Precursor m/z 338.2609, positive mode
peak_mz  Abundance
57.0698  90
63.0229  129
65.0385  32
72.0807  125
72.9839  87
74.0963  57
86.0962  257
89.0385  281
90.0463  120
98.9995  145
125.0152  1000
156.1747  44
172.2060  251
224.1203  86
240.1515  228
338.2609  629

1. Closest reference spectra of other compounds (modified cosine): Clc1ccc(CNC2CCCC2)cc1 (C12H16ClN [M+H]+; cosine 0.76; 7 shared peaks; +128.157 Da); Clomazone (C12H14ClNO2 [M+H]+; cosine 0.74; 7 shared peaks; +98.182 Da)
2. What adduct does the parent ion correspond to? [M]+
3. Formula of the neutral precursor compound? C21H37ClN+
4. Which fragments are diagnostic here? 125.0152 = chlorobenzyl; 57.0698 = butyl cation
5. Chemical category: Benzenoids > Benzene and substituted derivatives > Phenylbutylamines
6. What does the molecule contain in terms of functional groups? quaternary ammonium, benzene ring, aryl chloride
7. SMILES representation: CCCCCCC[N+](CC)(CC)CCCCc1ccc(Cl)cc1
8. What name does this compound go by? Clofilium
9. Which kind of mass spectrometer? Orbitrap ID-X, MSn scans merged into one pseudo-MS2
10. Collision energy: NCE 20/40/45/60 merged
